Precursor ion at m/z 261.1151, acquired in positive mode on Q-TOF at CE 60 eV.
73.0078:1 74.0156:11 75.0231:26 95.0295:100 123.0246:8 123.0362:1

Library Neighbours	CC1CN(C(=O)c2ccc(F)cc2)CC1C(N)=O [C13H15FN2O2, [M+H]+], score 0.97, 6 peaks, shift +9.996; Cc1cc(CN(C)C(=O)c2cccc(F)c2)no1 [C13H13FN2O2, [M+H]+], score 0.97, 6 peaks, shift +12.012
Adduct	[M+H]+
Neutral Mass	260.1073
Formula	C13H13FN4O
Precursor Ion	C13H14FN4O+
Fragments	123.0246 C7H4FO+; 95.0295 C6H4F+; 75.0231 C6H3+
Groups	amide; benzene ring; aryl fluoride
Smiles	O=C(Nc1nnc(C)n1C1CC1)c1cccc(F)c1
